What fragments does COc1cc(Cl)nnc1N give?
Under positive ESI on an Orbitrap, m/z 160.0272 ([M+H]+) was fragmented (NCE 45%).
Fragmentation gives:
42.0338 57
43.0291 110
57.0446 160
61.9791 90
63.9947 33
68.0129 633
82.0398 30
83.0239 36
103.9896 999
117.0087 238
117.9927 222
119.0006 29
145.0037 929
158.0118 35
160.0272 456
